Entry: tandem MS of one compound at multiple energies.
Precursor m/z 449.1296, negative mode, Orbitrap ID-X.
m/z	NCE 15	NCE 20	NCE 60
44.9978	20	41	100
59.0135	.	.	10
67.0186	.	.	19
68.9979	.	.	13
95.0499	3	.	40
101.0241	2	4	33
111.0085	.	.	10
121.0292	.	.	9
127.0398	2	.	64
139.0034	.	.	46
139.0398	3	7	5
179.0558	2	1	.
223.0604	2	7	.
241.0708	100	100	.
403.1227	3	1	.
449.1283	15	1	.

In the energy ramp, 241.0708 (C11H13O6-) starts as the base peak and 44.9978 (CHO2-) ends as it.
Adduct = [M+HCOO]-
Fragments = 241.0708 C11H13O6-, 139.0034 C6H3O4-, 127.0398 C6H7O3-, 101.0241 C4H5O3-, 95.0499 C6H7O-, 68.9979 C3HO2-, 67.0186 C4H3O-, 44.9978 CHO2-
Formula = C17H24O11
Np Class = Terpenoids; Monoterpenoids; Iridoids monoterpenoids
Smiles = COC(=O)C1=COC(OC2OC(CO)C(O)C(O)C2O)C2C(C)CC(=O)C12O
Name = Hastatoside
Reported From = Verbena officinalis, Penstemon secundiflorus, Verbena hastata, among others
